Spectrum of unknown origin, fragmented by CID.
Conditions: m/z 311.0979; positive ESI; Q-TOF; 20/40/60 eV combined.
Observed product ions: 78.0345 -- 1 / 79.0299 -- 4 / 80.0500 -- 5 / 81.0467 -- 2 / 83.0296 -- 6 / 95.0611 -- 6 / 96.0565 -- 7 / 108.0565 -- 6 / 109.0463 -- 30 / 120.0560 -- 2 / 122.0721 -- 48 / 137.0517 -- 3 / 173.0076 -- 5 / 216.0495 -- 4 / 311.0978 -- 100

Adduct [M+H]+ -> M = 311.0979 - 1.0073 = 310.0906 Da
Entry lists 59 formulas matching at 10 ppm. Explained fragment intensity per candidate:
C11H9F3N8 +1.3 ppm, 100%
C13H15FN4O2S +2.1 ppm, 100%
C8H10F4N8O -2.4 ppm, 100%
Fragment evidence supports C13H15FN4O2S and C11H9F3N8 equally; accepted formula C13H15FN4O2S at +2.1 ppm with RDBE 8.
Top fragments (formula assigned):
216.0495 C9H11FNO2S+, loss of C4H5N3
173.0076 C7H6FO2S+, loss of C6H10N4
109.0463 C7H6F+, loss of C6H10N4O2S; fluorobenzyl
Cleavage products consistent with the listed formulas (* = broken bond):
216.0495 *CCNS(=O)(=O)c1ccc(F)c(C)c1
173.0076 *S(=O)(=O)c1ccc(F)c(C)c1
109.0463 *c1ccc(F)c(C)c1
Correct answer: Cc1cc(S(=O)(=O)NCCNc2ncccn2)ccc1F with formula C13H15FN4O2S
